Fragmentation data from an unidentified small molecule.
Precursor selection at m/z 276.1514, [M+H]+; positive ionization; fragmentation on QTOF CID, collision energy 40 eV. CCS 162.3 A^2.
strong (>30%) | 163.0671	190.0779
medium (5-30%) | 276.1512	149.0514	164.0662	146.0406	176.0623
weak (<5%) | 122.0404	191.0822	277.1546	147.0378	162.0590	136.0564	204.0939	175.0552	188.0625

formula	C15H18FN3O
smiles	CCC1(C)CN(c2ncnc3ccc(F)cc23)CCO1
